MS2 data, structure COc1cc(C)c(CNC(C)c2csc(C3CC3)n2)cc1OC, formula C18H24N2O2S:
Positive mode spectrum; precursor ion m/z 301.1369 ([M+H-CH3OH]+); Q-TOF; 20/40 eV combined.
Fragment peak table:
105.033  365
150.091  799
152.052  999
